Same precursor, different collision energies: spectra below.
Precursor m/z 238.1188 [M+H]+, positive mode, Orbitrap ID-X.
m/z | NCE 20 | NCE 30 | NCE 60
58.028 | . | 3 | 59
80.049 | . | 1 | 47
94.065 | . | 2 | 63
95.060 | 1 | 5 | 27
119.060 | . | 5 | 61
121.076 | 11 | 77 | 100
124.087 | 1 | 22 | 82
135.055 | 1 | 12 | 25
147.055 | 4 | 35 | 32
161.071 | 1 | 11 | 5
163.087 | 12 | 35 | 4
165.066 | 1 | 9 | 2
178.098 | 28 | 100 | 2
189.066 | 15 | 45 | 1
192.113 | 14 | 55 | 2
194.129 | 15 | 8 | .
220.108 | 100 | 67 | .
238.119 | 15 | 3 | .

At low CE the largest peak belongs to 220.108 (C11H14N3O2+); by high CE, 121.076 (C7H9N2+) is largest.
FRAGMENTS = 220.108 C11H14N3O2+, 194.129 C10H16N3O+, 192.113 C10H14N3O+, 189.066 C10H9N2O2+, 178.098 C9H12N3O+, 163.087 C9H11N2O+, 161.071 C9H9N2O+, 147.055 C8H7N2O+
FORMULA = C11H15N3O3
SMILES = CN1C(=O)CCC(C(=O)O)C1c1cnn(C)c1
